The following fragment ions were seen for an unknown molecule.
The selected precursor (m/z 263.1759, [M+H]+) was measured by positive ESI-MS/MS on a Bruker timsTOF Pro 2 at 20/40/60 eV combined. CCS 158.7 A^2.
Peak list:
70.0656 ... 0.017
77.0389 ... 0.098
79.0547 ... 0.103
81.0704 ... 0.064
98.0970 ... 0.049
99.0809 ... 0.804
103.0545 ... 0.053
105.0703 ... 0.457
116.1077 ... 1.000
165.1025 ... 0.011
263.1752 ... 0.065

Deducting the [M+H]+ adduct from the precursor gives 263.1759 - 1.0073 = 262.1686 Da.
Even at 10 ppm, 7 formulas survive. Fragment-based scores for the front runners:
C15H22N2O2 +1.9 ppm, 100%
C12H23FN2O3 -2.5 ppm, 73%
C8H19FN8O +7.8 ppm, 77%
Going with C15H22N2O2 here - most fragments fit it, +1.9 ppm off, RDBE 6.
Major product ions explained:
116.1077 C6H14NO+, loss of C9H9NO
105.0703 C8H9+, loss of C7H14N2O2
99.0809 C6H11O+, loss of C9H12N2O
79.0547 C6H7+, loss of C9H16N2O2
77.0389 C6H5+, loss of C9H18N2O2; phenyl
Substructure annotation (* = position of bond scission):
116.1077 *NC(C)C1CCCO1
105.0703 *Cc1ccc(C)cc1
99.0809 *C(C)C1CCCO1
79.0547 *c1ccc(*)cc1
All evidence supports C15H22N2O2 with the connectivity Cc1ccc(CNC(=O)NC(C)C2CCCO2)cc1.
